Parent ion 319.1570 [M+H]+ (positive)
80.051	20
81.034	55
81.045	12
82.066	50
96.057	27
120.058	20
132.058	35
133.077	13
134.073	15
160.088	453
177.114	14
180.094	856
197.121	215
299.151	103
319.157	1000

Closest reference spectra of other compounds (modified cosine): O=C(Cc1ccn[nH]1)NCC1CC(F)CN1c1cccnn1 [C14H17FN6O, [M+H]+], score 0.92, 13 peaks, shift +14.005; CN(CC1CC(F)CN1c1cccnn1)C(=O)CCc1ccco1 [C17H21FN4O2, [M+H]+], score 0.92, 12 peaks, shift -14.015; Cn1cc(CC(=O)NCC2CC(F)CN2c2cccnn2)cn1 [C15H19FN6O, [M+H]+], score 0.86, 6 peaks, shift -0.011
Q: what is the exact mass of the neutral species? 318.1492
Formula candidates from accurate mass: C16H19FN4O2 (+1.6 ppm), C8H23FN6O4S (+3.7 ppm), C10H21F3N4O4 (-5.6 ppm), C11H25F2N2O4P (-7.2 ppm); 37 CHNOPSFCl formulas within 10 ppm
So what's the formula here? C16H19FN4O2
Q: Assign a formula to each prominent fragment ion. 299.151 C16H19N4O2+, 197.121 C9H14FN4+, 180.094 C9H11FN3+, 82.066 C5H8N+
Proposed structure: O=C(CCc1ccco1)NCC1CC(F)CN1c1cccnn1
Structure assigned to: N-{[(2S,4S)-4-fluoro-1-(pyridazin-3-yl)pyrrolidin-2-yl]methyl}-3-(furan-2-yl)propanamide
MS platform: Bruker timsTOF Pro 2
CE: 20/40/60 eV combined
Collision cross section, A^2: 169.9
